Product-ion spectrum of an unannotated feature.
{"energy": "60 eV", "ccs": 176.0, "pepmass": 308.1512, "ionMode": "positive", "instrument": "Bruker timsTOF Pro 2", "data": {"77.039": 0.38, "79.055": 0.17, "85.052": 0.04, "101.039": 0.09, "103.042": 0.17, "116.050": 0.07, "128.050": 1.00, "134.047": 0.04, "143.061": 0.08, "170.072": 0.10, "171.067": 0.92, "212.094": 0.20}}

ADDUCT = [M+H]+
NEUTRAL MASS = 307.1433
PRECURSOR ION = C17H18N5O+
FRAGMENTS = 212.094 C11H10N5+; 171.067 C9H7N4+; 134.047 C5H4N5+; 79.055 C6H7+; 77.039 C6H5+
DIAGNOSTIC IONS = 77.039 = phenyl
FORMULA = C17H17N5O
RDBE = 12
GROUPS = alcohol; aniline nitrogen; benzene ring; pyrimidine
SMILES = n1cnn2c(NC3C=CC(CO)C3)cc(-c3ccccc3)nc12
